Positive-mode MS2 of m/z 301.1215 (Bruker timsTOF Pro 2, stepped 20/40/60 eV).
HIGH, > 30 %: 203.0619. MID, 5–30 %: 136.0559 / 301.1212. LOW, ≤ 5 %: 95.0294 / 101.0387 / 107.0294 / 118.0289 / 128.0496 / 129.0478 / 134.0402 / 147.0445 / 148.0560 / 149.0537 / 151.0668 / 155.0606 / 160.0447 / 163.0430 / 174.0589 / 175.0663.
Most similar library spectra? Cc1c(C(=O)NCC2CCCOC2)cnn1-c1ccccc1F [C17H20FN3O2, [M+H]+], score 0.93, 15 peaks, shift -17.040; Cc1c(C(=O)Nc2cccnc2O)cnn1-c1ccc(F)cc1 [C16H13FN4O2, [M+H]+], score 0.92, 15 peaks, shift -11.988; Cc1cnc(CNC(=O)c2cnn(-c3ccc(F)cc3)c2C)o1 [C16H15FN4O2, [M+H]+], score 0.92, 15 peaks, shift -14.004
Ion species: [M+H]+
Exact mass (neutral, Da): 300.1135
Which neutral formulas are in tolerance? C13H20N2O4S (-0.5 ppm), C14H13FN6O (+2.5 ppm), C11H25O5PS (-6.0 ppm), C12H25ClO4S (-6.6 ppm), C11H23ClFN2O2P (-9.2 ppm); 45 CHNOPSFCl formulas within 10 ppm
Candidate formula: C14H13FN6O
Annotate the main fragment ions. 203.0619 C11H8FN2O+; 175.0663 C10H8FN2+; 155.0606 C10H7N2+; 95.0294 C6H4F+
Which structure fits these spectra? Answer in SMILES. Cc1c(C(=O)Nc2nncn2C)cnn1-c1ccccc1F
